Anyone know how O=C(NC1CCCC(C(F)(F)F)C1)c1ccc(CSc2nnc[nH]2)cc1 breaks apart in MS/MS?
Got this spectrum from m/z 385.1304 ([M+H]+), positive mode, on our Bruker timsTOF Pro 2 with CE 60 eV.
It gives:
106.066 (100) [C7H8N+]
91.054 (44) [C7H7+]
149.006 (12) [C8H5OS+]
118.042 (8)
134.060 (8) [C8H8NO+]
90.047 (8)
105.070 (6)
166.085 (6) [C7H11F3N+]
77.039 (5) [C6H5+]
121.011 (5) [C7H5S+]
79.054 (5) [C6H7+]
109.044 (4) [C7H6F+]
111.061 (3) [C7H8F+]
116.050 (3) [C8H6N+]
105.034 (2) [C7H5O+]
239.104 (2)
131.067 (2) [C7H9F2+]
CCS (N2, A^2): 195.9
